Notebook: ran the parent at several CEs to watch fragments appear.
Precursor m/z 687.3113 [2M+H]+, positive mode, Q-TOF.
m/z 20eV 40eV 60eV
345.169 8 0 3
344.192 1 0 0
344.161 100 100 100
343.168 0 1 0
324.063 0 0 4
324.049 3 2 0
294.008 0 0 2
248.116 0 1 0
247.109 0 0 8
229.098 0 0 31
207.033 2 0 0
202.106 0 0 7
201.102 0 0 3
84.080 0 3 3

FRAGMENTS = 344.161 C18H22N3O4+, 229.098 C13H13N2O2+
FORMULA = C18H21N3O4
SMILES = O=C(O)C1CCCN1C(=O)C1CCN(c2nc3ccccc3o2)CC1
NAME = 1-[1-(1,3-benzoxazol-2-yl)piperidine-4-carbonyl]pyrrolidine-2-carboxylic acid
